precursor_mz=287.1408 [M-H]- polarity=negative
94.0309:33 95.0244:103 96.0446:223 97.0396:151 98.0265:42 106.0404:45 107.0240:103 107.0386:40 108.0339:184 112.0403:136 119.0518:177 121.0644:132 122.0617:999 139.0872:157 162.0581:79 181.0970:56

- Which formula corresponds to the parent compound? C16H20N2O3
- Write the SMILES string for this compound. CC(C)c1cc(CNC(=O)CCc2ccc(O)cc2)on1
- MS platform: Bruker timsTOF Pro 2
- Energy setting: 40 eV
- CCS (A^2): 166.8
